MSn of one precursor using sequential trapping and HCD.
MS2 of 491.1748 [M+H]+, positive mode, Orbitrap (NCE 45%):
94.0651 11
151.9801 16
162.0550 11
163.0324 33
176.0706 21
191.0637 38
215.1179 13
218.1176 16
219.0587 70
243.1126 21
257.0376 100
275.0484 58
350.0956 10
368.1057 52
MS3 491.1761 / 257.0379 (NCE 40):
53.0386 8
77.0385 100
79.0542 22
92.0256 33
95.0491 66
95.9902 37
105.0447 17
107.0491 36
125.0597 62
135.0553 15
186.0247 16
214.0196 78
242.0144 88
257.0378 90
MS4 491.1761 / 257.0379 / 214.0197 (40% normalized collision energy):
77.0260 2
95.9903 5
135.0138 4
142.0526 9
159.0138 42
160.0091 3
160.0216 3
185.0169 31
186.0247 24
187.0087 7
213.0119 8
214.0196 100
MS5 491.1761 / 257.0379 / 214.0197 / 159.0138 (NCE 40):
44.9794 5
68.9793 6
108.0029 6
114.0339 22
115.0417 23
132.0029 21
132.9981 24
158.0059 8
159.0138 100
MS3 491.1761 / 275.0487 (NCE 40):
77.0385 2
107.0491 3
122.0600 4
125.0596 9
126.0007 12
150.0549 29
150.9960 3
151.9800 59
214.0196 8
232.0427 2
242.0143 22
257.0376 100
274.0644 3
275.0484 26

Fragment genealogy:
C26H27N4O4S+, minus C13H18N2O2 gives C13H9N2O2S+, minus C2H3O gives C11H6N2OS+, minus C2HNO gives C9H5NS+
Assigned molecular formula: C26H26N4O4S
Compound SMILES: COc1cccc(NC(=O)C2CCCN(c3nc4ccsc4c(=O)n3-c3cccc(OC)c3)C2)c1
Name: N-(3-METHOXYPHENYL)-1-[3-(3-METHOXYPHENYL)-4-OXO-3H,4H-THIENO[3,2-D]PYRIMIDIN-2-YL]PIPERIDINE-3-CARBOXAMIDE
